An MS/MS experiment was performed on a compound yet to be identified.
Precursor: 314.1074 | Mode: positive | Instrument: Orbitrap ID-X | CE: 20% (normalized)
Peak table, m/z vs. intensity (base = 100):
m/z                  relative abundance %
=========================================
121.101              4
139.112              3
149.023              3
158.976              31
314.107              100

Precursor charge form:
[M+H]+
Which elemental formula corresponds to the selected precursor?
C16H22Cl2NO+
Annotate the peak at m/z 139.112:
C9H15O+
Predicted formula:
C16H21Cl2NO
Ring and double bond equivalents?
6
Contained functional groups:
amide, benzene ring, aryl chloride
Propose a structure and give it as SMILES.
O=C(CCC1CCCCC1)NCc1ccc(Cl)c(Cl)c1
